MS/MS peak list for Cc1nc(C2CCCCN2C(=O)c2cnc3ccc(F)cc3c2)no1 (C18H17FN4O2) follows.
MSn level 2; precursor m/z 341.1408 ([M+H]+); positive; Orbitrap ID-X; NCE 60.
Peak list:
intense (>30%): 146.040 [C9H5FN+],164.050,174.035 [C10H5FNO+]
moderate (5-30%): 148.055 [C9H7FN+],176.050 [C10H7FNO+]
faint (<5%): 154.040
